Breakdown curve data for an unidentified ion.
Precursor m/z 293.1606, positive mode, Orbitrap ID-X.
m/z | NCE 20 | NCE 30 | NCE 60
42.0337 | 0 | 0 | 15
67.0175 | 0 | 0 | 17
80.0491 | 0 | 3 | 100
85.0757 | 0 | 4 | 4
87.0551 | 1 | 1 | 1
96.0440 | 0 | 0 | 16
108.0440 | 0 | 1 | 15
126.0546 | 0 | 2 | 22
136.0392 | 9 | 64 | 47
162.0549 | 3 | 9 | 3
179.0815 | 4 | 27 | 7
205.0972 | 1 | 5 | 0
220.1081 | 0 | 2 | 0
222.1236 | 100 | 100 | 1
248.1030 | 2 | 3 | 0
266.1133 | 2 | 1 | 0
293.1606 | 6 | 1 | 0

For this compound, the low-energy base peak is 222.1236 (C11H16N3O2+) and the high-energy base peak is 80.0491 (C5H6N+).
{"adduct": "[M+H]+", "fragments": "222.1236 C11H16N3O2+; 179.0815 C9H11N2O2+; 136.0392 C7H6NO2+; 126.0546 C6H8NO2+; 108.0440 C6H6NO+; 96.0440 C5H6NO+; 80.0491 C5H6N+; 67.0175 C4H3O+", "formula": "C14H20N4O3", "smiles": "c1c(C(=O)N2CCN(C(=O)NCC)CC2)ccn(C)c1=O"}
